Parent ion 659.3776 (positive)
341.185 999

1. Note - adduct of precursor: [2M+Na]+
2. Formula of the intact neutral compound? C18H26N2O3
3. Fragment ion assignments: 341.185 C18H26N2NaO3+
4. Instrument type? Bruker timsTOF Pro 2
5. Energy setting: 20 eV
6. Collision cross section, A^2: 247.8
